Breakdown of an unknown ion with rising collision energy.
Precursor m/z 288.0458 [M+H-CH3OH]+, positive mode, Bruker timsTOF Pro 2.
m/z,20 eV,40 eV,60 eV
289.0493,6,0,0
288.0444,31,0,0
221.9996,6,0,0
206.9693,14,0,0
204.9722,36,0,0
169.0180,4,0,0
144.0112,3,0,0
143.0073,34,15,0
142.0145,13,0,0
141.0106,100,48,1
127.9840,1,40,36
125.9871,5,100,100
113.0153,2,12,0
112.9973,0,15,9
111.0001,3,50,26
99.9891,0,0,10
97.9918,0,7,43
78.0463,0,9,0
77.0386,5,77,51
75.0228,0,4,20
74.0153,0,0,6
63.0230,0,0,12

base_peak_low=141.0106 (C7H6ClO+); base_peak_high=125.9871 (C6H3ClO+)
What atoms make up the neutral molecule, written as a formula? C13H18ClNO4S. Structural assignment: C(OC)C1CCC1NS(=O)(=O)c1cc(OC)ccc1Cl.
